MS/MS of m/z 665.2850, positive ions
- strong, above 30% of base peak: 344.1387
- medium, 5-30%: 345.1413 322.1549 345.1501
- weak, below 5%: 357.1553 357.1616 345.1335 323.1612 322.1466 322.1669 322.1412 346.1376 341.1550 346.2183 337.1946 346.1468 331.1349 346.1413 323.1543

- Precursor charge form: [2M+Na]+
- Which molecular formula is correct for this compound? C19H19N3O2
- Instrument: Bruker timsTOF Pro 2
- Which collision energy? stepped 20/40/60 eV
- Collision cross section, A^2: 253.3
